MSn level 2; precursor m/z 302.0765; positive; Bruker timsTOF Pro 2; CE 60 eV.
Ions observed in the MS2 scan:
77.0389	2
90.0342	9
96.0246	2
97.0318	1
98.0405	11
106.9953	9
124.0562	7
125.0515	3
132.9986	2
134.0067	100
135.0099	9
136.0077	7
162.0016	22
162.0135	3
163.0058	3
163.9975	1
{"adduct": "[M+H]+", "formula": "C15H12FN3OS", "smiles": "CC(NC(=O)c1ccc2ncsc2c1)c1cncc(F)c1", "name": "N-[(1S)-1-(5-fluoropyridin-3-yl)ethyl]-1,3-benzothiazole-6-carboxamide"}
